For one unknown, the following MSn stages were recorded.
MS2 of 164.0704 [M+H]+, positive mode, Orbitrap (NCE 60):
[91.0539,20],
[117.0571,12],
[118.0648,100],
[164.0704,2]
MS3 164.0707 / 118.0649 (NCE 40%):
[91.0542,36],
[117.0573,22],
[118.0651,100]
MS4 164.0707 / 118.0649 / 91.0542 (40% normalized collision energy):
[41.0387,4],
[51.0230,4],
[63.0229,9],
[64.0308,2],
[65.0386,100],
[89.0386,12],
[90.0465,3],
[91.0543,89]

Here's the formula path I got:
C9H10NO2+, minus CH2O2 gives C8H8N+, minus CHN gives C7H7+
FORMULA: C9H9NO2
SMILES: O=C(O)C1Cc2cccnc2C1
